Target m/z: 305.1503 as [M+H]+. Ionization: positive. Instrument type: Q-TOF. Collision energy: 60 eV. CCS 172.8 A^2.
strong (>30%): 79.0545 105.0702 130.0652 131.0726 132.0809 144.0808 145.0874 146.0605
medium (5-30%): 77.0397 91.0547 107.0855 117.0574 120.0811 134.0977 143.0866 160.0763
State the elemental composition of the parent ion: C16H21N2O4+. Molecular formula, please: C16H20N2O4. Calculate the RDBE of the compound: 8. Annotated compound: 2-{1-[1-(3,4-dimethylphenyl)-2-oxopyrrolidin-3-yl]-N-methylformamido}acetic acid. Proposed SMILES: Cc1ccc(N2CCC(C(=O)N(C)CC(=O)O)C2=O)cc1C.
